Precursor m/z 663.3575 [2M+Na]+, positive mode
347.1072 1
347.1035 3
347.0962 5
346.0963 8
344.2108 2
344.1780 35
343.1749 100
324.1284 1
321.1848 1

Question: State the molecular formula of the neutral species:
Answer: C16H24N4O3
Question: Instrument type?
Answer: Bruker timsTOF Pro 2
Question: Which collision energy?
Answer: stepped 20/40/60 eV
Question: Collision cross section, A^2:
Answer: 252.6
